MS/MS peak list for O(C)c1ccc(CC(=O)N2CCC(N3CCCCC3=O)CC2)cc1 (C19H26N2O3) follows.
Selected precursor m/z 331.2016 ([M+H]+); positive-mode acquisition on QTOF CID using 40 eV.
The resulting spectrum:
84.0811  32; 91.0546  2; 100.0762  12; 121.0653  100; 138.0919  5; 166.1233  14; 183.1503  47
Ion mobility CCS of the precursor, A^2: 181.4
